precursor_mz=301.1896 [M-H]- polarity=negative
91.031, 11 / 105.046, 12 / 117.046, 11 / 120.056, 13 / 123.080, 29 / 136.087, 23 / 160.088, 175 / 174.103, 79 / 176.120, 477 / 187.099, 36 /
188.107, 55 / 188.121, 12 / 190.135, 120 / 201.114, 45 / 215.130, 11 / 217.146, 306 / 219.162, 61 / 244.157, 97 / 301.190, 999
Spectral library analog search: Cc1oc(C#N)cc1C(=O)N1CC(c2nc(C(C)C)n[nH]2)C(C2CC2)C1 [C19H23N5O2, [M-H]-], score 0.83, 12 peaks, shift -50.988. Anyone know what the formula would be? C14H22N8. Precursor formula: C14H21N8-. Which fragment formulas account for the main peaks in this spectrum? 217.146 C12H17N4-, 190.135 C11H16N3-, 176.120 C10H14N3-, 174.103 C10H12N3-, 160.088 C9H10N3-. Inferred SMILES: n1c(C(C)C)n[nH]c1C1CN(c2nnnn2C)CC1C1CC1. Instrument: Bruker timsTOF Pro 2. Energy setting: stepped 20/40/60 eV. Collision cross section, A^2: 178.3.
